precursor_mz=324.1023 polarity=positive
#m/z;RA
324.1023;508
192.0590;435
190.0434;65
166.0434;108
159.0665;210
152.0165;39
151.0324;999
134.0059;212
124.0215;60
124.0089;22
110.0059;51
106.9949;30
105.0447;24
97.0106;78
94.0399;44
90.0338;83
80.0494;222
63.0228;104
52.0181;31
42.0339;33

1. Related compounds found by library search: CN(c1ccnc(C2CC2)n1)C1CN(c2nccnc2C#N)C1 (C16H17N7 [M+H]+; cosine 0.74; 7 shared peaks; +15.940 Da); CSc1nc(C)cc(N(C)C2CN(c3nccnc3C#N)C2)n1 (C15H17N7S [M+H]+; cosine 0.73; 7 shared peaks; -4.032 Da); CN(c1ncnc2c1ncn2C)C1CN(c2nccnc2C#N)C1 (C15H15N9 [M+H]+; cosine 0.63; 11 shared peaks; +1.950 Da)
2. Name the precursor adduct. [M+H]+
3. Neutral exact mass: 323.0953
4. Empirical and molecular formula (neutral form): C15H13N7S
5. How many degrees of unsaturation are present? 13
6. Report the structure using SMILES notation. CN(c1ncnc2ccsc12)C1CN(c2nccnc2C#N)C1
7. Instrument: Orbitrap ID-X, MSn scans merged into one pseudo-MS2
8. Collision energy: stepped or merged NCE 20/40/45/60
